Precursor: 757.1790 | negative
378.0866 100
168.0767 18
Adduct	[2M-H]-
Neutral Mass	379.0935
Formula	C17H18ClN3O5
Precursor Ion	C34H35Cl2N6O10-
Fragments	378.0866 C17H17ClN3O5-, 168.0767 C7H10N3O2-
Groups	amide, imide, urea, benzene ring, piperidine, aryl chloride
Smiles	O=C1NC(=O)C2(CCN(C(=O)Cc3cc(Cl)c4c(c3)OCCO4)CC2)N1
Instrument	Bruker timsTOF Pro 2
Collision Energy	20/40/60 eV combined
Ccs	256.0
